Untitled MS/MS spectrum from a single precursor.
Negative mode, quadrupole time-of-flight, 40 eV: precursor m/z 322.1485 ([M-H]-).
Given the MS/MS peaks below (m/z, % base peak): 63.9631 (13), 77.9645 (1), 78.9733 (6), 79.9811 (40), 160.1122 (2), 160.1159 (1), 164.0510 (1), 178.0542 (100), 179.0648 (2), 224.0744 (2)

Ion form [M-H]-; neutral M computed as 322.1485 + 1.0073 = 323.1558.
27 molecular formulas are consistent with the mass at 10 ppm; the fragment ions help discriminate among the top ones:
C15H19F2N5O 0.0 ppm, 64%
C17H25NO3S +0.8 ppm, 98%
C14H26FNO4S -2.7 ppm, 96%
C14H29NO3S2 -9.6 ppm, 96%
Given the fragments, C17H25NO3S is the most plausible formula (+0.8 ppm; RDBE 6).
Main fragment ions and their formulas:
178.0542 C6H12NO3S-, loss of C11H12
79.9811 H2NO2S-, loss of C17H22O
78.9733 HNO2S-, loss of C17H23O
63.9631 O2S-, loss of C17H24NO
Explained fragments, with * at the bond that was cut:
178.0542 *NS(=O)(=O)CC1CCOCC1
79.9811 *NS(*)(=O)=O
78.9733 *NS(*)(=O)=O
ID: Cc1ccccc1C(NS(=O)(=O)CC1CCOCC1)C1CC1  FORMULA: C17H25NO3S
